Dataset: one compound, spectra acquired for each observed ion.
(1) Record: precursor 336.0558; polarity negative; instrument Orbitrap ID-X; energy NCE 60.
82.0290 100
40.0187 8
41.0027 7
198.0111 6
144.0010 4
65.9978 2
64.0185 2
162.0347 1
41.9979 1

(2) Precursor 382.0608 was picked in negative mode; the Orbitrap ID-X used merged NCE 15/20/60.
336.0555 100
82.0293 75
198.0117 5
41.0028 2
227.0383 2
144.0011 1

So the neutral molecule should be 337.0631 from 336.0558 as [M-H]-; 337.0626 from 382.0608 as [M+HCOO]-.
- Neutral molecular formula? C15H13ClFN3O3
- Note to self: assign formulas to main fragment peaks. from the [M+HCOO]- precursor, 336.0555 C15H12ClFN3O3-; 82.0293 C4H4NO-
- Tentative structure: Cc1cc(C(=O)N2CC(C(=O)Nc3ccc(F)c(Cl)c3)C2)no1
